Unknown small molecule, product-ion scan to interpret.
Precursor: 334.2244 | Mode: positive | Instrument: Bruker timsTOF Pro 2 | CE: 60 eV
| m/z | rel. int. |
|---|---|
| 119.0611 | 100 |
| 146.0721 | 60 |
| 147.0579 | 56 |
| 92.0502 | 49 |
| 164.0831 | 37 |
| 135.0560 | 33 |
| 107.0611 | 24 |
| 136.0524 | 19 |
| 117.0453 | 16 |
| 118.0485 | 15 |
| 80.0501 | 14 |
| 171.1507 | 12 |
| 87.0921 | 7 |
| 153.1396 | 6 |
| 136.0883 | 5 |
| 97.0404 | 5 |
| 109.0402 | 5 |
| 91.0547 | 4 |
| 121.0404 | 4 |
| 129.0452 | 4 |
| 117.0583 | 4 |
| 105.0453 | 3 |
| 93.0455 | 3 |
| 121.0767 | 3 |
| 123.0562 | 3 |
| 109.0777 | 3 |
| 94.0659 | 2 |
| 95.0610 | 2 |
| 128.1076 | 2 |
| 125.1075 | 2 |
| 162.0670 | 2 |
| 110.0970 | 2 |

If [M+H]+ is correct, the neutral compound is 334.2244 - 1.0073 = 333.2171 Da.
12 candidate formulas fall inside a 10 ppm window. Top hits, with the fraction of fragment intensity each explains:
C14H28FN5O3 -1.5 ppm, 30%
C17H27N5O2 +1.9 ppm, 88%
C15H32N3O3P -3.0 ppm, 27%
C12H28ClN9 +4.5 ppm, 27%
C15H26F3N5 +9.3 ppm, 26%
best_formula=C17H27N5O2 ppm_error=+1.9 rdbe=7
Peak-by-peak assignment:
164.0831 C8H10N3O+, loss of C9H18N2O
147.0579 C8H7N2O+, loss of C9H21N3O
146.0721 C8H8N3+, loss of C9H20N2O2
136.0524 C6H6N3O+, loss of C11H22N2O
135.0560 C7H7N2O+, loss of C10H21N3O
119.0611 C7H7N2+, loss of C10H21N3O2
117.0453 C7H5N2+, loss of C10H23N3O2
107.0611 C6H7N2+, loss of C11H21N3O2
92.0502 C6H6N+, loss of C11H22N4O2
Which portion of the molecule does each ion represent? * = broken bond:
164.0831 *C(=O)c1cn[nH]c1C1CCNC1
We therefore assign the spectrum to O=C(c1cn[nH]c1C1CCNC1)N1CCN(C2CCCC2O)CC1, a compound of formula C17H27N5O2.
